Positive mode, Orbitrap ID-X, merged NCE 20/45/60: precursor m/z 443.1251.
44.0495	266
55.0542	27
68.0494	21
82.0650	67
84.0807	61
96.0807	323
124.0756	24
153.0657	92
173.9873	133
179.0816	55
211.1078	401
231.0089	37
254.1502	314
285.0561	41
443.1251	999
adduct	[M+H]+
candidate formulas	C19H24Cl2N4O4 (+0.8 ppm), C14H27Cl2F3N4O2S (-1.3 ppm), C21H15ClN10 (+1.9 ppm), C16H23N6O5PS (-2.3 ppm), C31H19FS (-3.0 ppm); 161 CHNOPSFCl formulas within 5 ppm
formula	C19H24Cl2N4O4
smiles	COCCN1C(=O)CN(C2CCN(CC(=O)Nc3ccc(Cl)c(Cl)c3)CC2)C1=O
